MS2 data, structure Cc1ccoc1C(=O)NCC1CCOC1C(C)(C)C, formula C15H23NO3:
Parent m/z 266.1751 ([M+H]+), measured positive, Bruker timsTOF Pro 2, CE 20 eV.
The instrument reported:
{81.0705, 2} "C6H9+", {97.1018, 3} "C7H13+", {109.0291, 100} "C6H5O2+", {123.1169, 6} "C9H15+", {126.0557, 27} "C6H8NO2+", {138.0557, 74} "C7H8NO2+", {140.1443, 2} "C9H18N+", {141.1281, 3} "C9H17O+", {266.1742, 11} "C15H24NO3+"
